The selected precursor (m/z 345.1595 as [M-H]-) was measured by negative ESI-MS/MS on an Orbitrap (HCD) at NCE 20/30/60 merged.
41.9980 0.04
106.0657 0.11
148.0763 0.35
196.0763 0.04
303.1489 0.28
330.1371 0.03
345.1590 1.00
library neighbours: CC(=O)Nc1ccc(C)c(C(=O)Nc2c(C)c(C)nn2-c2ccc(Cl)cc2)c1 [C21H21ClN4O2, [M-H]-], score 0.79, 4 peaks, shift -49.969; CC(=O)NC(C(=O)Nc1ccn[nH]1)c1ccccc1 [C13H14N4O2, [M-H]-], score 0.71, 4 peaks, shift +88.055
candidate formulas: C15H19FN8O (+0.6 ppm), C13H28ClFN2O5 (-0.9 ppm), C14H29ClF2N2OS (+3.1 ppm), C18H18N8 (+3.9 ppm), C22H22N2O2 (-3.9 ppm); 26 CHNOPSFCl formulas within 5 ppm
formula: C22H22N2O2
fragments: 330.1371 C21H18N2O2-; 303.1489 C20H19N2O-; 196.0763 C13H10NO-; 148.0763 C9H10NO-; 106.0657 C7H8N-; 41.9980 CNO-
neutral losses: CH3 (a methyl radical) to 330.1371; C2H2O (ketene) to 303.1489
groups: amide, benzene ring
name: PLpro inhibitor
smiles: CC(=O)Nc1ccc(C)c(C(=O)NC(C)c2cccc3ccccc23)c1
